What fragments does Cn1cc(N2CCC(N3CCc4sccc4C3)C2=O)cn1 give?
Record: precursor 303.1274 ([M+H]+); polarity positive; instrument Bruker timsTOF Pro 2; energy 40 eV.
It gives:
abundant, > 30 % at m/z 164.083.
less abundant, 5–30 % at m/z 108.056	110.072	122.072	123.027	136.051	136.088	165.114	193.109.
low abundance, ≤ 5 % at m/z 95.061	124.088.
Collision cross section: 173.0
